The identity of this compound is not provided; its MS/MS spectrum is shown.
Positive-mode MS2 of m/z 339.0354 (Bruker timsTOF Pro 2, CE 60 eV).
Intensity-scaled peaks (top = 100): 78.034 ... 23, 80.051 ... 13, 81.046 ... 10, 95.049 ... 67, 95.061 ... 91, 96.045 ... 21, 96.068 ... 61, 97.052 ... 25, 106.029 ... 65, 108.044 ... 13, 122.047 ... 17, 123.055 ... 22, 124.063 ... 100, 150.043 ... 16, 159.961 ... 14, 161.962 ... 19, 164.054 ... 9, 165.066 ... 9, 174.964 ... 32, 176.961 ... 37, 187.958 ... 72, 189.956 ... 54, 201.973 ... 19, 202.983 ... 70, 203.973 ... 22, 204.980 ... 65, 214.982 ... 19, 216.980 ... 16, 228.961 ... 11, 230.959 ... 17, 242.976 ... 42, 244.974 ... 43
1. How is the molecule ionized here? [M+H]+
2. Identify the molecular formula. C14H15BrN2O3
3. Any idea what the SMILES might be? Cc1ccc(CCC(=O)Nc2cc(Br)c(=O)n(C)c2)o1
